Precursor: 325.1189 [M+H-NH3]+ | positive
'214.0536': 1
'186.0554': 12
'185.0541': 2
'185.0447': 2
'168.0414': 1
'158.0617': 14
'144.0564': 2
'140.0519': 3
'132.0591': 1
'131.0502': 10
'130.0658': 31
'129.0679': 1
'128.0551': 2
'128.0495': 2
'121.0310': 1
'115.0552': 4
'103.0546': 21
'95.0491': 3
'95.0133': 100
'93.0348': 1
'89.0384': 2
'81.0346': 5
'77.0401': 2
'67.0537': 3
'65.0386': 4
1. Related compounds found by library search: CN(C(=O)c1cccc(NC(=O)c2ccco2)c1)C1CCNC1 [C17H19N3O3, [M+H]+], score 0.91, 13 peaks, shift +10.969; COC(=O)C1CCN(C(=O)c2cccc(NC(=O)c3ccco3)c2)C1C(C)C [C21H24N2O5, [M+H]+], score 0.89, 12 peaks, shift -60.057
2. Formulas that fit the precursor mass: C18H19N3O4 (+1.8 ppm), C10H20F5N3O4 (+2.3 ppm), C10H23N5O6S (+3.7 ppm), C18H22ClF2NO (+7.0 ppm), C18H20ClN5 (-7.5 ppm); 55 CHNOPSFCl formulas within 10 ppm
3. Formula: C18H19N3O4
4. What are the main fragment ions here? 186.0554 C11H8NO2+, 158.0617 C10H8NO+, 95.0133 C5H3O2+, 81.0346 C5H5O+, 65.0386 C5H5+
5. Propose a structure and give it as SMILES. NC(=O)CC(NC(=O)c1cccc(NC(=O)c2ccco2)c1)C1CC1
6. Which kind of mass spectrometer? Bruker timsTOF Pro 2
7. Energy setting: 60 eV
8. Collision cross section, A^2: 179.1
